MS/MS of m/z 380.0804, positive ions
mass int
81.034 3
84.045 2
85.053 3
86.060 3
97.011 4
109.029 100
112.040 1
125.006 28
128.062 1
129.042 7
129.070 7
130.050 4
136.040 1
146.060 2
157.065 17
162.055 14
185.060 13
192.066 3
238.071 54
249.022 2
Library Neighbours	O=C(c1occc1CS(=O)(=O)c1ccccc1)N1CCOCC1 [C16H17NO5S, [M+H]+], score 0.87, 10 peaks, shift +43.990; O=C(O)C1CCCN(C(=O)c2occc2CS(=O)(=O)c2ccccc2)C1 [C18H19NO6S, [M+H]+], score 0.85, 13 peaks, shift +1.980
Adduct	[M+H]+
Formula	C17H17NO7S
Fragments	238.071 C11H12NO5+, 125.006 C6H5OS+, 109.029 C6H5O2+
Smiles	O=C(O)C1CN(C(=O)c2occc2CS(=O)(=O)c2ccccc2)CCO1
Instrument	Bruker timsTOF Pro 2
Collision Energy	40 eV
Ccs	181.1
